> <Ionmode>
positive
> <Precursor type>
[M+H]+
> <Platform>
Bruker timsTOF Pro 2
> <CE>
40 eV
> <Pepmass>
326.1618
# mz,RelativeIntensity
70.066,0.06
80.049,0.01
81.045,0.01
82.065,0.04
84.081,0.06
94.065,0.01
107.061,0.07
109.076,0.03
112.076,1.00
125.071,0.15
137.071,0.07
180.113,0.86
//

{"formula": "C17H19N5O2", "smiles": "c1ccc(-c2nnc(CN3CCOC(Cn4cccn4)C3)o2)cc1"}
